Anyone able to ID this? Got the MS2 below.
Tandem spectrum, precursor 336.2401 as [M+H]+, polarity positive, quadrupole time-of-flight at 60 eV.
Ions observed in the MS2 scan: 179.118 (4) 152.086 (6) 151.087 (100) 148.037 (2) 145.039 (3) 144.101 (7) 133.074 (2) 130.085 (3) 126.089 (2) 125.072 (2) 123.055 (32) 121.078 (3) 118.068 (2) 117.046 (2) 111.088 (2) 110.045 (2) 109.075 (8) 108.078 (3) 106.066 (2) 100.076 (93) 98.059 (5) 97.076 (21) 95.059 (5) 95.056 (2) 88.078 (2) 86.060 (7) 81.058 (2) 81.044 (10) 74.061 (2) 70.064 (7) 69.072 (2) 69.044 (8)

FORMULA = C17H29N5O2
SMILES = CC1CC(n2nnc3c2CN(CC(O)CN2CCOCC2)CC3)C1
